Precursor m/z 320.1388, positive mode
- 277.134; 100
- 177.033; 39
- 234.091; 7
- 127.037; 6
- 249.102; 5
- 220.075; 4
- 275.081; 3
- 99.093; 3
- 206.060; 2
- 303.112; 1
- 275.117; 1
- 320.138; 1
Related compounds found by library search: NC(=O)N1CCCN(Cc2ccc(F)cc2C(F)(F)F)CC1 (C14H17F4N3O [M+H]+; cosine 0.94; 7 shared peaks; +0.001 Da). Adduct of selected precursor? [M+H]+. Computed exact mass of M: 319.1308. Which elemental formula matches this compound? C14H17F4N3O. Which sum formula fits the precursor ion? C14H18F4N3O+. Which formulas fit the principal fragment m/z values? 277.134 C13H17F4N2+; 249.102 C11H13F4N2+; 234.091 C11H12F4N+; 220.075 C10H10F4N+. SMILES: NC(=O)N1CCCN(Cc2cc(F)cc(C(F)(F)F)c2)CC1. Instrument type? Bruker timsTOF Pro 2. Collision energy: 20/40/60 eV combined. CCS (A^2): 166.8.
